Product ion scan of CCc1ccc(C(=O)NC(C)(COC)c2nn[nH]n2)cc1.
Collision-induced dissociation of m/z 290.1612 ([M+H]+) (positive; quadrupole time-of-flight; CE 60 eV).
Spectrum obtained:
77.0393(1.00) [C6H5+]  79.0549(0.93) [C6H7+]
90.0479(0.03) [C7H6+]  103.0551(0.89) [C8H7+]
105.0704(0.73) [C8H9+]  117.0579(0.02) [C8H7N+]
133.0675(0.48) [C9H9O+]
